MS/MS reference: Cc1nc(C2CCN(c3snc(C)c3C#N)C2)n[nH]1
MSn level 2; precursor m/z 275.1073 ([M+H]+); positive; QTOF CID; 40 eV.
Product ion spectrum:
high (over 30%): [83.991; 124.088 [C6H10N3+]; 125.018 [C5H5N2S+]; 152.029 [C6H6N3S+]]
mid (5 to 30%): [84.057 [C3H6N3+]; 151.098 [C7H11N4+]; 175.033 [C9H7N2S+]; 185.083]
